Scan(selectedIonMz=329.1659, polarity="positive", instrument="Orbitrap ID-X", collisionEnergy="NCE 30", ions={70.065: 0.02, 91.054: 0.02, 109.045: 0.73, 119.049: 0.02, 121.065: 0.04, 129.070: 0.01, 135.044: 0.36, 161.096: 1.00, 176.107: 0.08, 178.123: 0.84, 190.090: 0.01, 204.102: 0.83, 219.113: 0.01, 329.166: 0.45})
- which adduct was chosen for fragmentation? [M+H]+
- What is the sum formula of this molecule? C19H21FN2O2
- SMILES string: COc1ccc(C2CCN(C(=O)NCc3ccc(F)cc3)C2)cc1
